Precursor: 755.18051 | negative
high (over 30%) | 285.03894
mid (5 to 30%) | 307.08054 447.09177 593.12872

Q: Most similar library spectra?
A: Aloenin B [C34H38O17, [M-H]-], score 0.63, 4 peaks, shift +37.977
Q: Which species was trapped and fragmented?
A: [M-H]-
Q: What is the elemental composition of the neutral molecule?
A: C36H36O18
Q: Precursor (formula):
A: C36H35O18-
Q: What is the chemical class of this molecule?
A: Flavonoids / Flavonoid glycosides
Q: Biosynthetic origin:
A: Shikimates and Phenylpropanoids > Flavonoids
Q: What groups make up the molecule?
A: ester; phenol; alcohol; glycoside; benzene ring
Q: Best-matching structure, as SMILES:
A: O=C(C=Cc1ccc(O)cc1)OC1C(Oc2c(-c3ccc(O)cc3)oc3cc(OC4OC(CO)C(O)C(O)C4O)cc(O)c3c2=O)OC(CO)C(O)C1O
Q: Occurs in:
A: Ononis vaginalis, Allium victorialis
Q: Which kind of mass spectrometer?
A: Orbitrap ID-X
Q: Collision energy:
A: 20% (normalized)
